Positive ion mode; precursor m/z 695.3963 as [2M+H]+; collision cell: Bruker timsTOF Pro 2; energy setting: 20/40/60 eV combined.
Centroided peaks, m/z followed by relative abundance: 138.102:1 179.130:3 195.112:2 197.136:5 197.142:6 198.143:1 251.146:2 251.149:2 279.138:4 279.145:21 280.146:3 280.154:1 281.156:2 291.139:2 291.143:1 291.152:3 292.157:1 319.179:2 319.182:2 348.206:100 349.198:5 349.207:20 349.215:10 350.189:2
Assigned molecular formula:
C17H25N5O3
Fragmentation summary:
279.145 C13H19N4O3+, 197.142 C9H17N4O+
Best-matching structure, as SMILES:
C1(C(=O)N2CCOC(c3nc(CCC)n[nH]3)C2)CC(=O)N(C2CC2)C1
